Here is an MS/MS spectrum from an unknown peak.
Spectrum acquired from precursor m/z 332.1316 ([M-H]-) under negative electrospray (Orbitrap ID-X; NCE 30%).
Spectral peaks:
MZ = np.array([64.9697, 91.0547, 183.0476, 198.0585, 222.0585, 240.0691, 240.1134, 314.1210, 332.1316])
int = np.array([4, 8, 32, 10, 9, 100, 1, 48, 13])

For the [M-H]- case the neutral comes to 332.1316 + 1.0073 = 333.1389 Da.
formula_candidates=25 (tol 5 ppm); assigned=C18H23NO3S; error=-3.0 ppm; rdbe=8
Fragment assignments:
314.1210 C18H20NO2S-, loss of water (H2O)
240.0691 C11H14NO3S-, loss of toluene (C7H8)
222.0585 C11H12NO2S-, loss of C7H10O
198.0585 C9H12NO2S-, loss of C9H10O
183.0476 C9H11O2S-, loss of C9H11NO
Suggested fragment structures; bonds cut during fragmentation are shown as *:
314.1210 *C(CNS(=O)(=O)c1cc(C)c(C)cc1C)Cc1ccccc1
240.0691 *C(O)CNS(=O)(=O)c1cc(C)c(C)cc1C
222.0585 *C(*)CNS(=O)(=O)c1cc(C)c(C)cc1C
198.0585 *NS(=O)(=O)c1cc(C)c(C)cc1C
Match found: C18H23NO3S / Cc1cc(C)c(S(=O)(=O)NCC(O)Cc2ccccc2)cc1C
Without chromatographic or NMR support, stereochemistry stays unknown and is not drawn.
